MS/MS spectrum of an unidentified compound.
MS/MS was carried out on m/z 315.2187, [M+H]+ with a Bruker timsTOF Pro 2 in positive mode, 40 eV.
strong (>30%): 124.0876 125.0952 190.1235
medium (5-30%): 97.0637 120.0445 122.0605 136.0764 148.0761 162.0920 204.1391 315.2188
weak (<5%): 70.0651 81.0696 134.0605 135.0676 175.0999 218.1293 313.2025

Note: [M+H]+ assumed; M = 315.2187 - 1.0073 = 314.2114 Da.
Of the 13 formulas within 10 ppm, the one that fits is C18H26N4O (+2.4 ppm, RDBE 8).
Top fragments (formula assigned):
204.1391 C13H18NO+, loss of C5H9N3
190.1235 C12H16NO+, loss of C6H11N3
162.0920 C10H12NO+, loss of C8H15N3
148.0761 C9H10NO+, loss of C9H17N3
136.0764 C8H10NO+, loss of C10H17N3
124.0876 C6H10N3+, loss of C12H17NO
122.0605 C7H8NO+, loss of C11H19N3
120.0445 C7H6NO+, loss of C11H21N3
70.0651 C4H8N+, loss of C14H19N3O
Output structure CCn1c(C)nnc1COc1ccccc1N1CCCC(C)C1, formula C18H26N4O.
